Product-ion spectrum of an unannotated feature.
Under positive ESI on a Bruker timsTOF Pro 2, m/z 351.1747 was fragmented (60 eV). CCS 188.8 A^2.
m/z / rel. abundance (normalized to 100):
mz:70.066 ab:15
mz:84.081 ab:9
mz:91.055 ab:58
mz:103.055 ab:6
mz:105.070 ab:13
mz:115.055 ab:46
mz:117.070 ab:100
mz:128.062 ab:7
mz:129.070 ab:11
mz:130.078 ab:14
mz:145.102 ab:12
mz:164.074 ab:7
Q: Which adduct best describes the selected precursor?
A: [M+H]+
Q: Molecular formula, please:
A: C18H26N2O3S
Q: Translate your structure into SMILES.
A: CC(NC(=O)N1CC(C)S(=O)(=O)C(C)C1)c1cccc(C2CC2)c1
